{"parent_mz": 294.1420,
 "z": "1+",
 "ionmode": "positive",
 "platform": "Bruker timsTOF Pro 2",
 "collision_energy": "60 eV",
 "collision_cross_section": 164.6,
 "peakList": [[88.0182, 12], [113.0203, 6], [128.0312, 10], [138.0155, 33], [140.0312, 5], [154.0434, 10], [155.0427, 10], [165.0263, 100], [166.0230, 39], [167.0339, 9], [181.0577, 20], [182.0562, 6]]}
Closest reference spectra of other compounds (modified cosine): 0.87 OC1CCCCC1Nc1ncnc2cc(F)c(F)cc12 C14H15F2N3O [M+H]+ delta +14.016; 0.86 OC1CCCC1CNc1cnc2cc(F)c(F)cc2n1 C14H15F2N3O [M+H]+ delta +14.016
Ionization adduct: [M+H]+
neutral_monoisotopic_mass: 293.1340
Which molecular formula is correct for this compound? C15H17F2N3O
Write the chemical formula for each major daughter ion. 165.0263 C8H3F2N2+
Structure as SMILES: OCCN(c1cnc2cc(F)c(F)cc2n1)C1CCCC1
